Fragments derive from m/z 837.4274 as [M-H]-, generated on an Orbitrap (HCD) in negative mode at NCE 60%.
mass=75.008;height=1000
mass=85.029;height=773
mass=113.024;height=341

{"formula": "C43H66O16", "fragments": "113.024 C5H5O3-, 85.029 C4H5O2-, 75.008 C2H3O3-", "rdbe": "11", "class": "Prenol lipids / Terpene glycosides", "np_class": "Terpenoids; Triterpenoids", "smiles": "COC(=O)C1(C)CCC2(C(=O)OC3OC(CO)C(O)C(O)C3O)CCC3(C)C(=CCC4C5(C)CCC(OC6OC(C(=O)O)C(O)C(O)C6O)C(C)(C)C5CCC43C)C2C1", "reported_from": "Talinum fruticosum, Chenopodium quinoa"}
